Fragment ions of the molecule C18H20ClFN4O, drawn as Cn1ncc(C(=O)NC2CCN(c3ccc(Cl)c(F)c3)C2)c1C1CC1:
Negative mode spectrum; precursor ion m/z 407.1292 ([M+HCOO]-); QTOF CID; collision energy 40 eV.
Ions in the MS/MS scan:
92.0490 ... 21 <C6H6N->
121.0765 ... 999 <C7H9N2->
144.0017 ... 119 <C6H4ClFN->
158.0177 ... 26 <C7H6ClFN->
164.0784 ... 21
361.1231 ... 427 <C18H19ClFN4O->
Ion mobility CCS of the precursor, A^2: 197.9
